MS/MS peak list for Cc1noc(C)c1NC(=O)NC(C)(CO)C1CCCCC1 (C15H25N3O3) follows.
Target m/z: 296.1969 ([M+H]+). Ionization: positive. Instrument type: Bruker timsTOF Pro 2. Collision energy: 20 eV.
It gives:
mz=296.1975, ab=7
mz=156.0774, ab=100
mz=123.1172, ab=19
mz=115.0508, ab=4
mz=114.0666, ab=2
mz=113.0713, ab=8
mz=96.0448, ab=3
mz=81.0703, ab=8
mz=72.0448, ab=10
